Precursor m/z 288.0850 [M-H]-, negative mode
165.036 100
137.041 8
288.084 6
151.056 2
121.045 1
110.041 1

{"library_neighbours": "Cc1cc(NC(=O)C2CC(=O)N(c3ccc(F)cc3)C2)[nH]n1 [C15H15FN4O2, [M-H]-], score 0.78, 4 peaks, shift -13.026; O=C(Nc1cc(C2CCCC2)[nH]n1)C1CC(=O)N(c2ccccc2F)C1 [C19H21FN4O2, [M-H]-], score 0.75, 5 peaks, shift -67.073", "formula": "C16H13F2NO2", "rdbe": "10", "smiles": "O=C(Nc1cccc(F)c1)C1COc2ccc(F)cc2C1", "name": "6-fluoro-N-(3-fluorophenyl)-3,4-dihydro-2H-1-benzopyran-3-carboxamide", "instrument": "Bruker timsTOF Pro 2", "collision_energy": "20 eV"}
